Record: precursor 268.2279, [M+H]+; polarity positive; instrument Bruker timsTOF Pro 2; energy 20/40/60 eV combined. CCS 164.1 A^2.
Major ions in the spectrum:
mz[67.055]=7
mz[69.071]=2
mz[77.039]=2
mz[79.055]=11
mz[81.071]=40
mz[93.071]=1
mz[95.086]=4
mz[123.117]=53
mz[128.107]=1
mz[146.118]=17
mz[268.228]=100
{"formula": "C16H29NO2", "groups": "alcohol, secondary amine", "smiles": "CC1(C)C2CCCC2C1NCC(CO)C1CCOC1"}
